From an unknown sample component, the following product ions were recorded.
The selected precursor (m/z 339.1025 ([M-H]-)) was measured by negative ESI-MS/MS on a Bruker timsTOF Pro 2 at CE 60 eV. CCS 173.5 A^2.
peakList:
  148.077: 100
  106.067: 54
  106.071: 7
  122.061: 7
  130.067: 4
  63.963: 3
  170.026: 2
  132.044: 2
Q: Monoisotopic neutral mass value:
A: 340.1093
Q: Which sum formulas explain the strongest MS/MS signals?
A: 148.077 C9H10NO-; 106.071 C4H12NS-; 106.067 C7H8N-
Q: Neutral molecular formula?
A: C15H20N2O5S
Q: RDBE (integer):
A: 7
Q: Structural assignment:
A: CC(=O)Nc1cc(S(=O)(=O)N2CCCCC2C(=O)O)ccc1C
